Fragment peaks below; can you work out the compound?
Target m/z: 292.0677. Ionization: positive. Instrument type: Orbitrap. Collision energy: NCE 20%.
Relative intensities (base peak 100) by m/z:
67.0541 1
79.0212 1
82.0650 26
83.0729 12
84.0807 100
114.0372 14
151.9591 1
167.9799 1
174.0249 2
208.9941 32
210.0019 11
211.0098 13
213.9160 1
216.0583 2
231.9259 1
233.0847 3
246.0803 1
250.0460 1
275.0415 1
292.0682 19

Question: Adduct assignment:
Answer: [M+H]+
Question: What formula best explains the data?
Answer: C14H14ClN3S
Question: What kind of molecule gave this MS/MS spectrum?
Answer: Azoles / Thiazoles
Question: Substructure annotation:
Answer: aniline nitrogen, benzene ring, thiazole, aryl chloride
Question: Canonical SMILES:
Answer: Clc1ccc(-c2csc(NN=C3CCCC3)n2)cc1
Question: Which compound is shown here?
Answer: CPTH2
